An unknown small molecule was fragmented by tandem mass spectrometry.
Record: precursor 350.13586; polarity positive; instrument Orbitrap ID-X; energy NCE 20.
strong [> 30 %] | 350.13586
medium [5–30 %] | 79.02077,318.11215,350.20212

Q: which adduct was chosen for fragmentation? [M+Na]+. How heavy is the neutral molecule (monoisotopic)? 327.1471. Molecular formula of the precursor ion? C19H21NNaO4+. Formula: C19H21NO4. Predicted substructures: amide; methoxy; benzene ring. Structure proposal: COc1cccc(C(=O)NCC2Cc3ccccc3CO2)c1OC.
